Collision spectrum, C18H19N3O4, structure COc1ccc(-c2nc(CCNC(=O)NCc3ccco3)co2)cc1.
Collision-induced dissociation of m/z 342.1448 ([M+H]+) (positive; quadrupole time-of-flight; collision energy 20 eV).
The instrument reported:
342.1467   6 (C18H20N3O4+)
325.1206   3 (C18H17N2O4+)
299.1402   3
270.1134   2
245.0929   100 (C13H13N2O3+)
219.1137   23 (C12H15N2O2+)
202.0873   18 (C12H12NO2+)
190.0875   13 (C11H12NO2+)
81.0348   3 (C5H5O+)
CCS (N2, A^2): 181.7
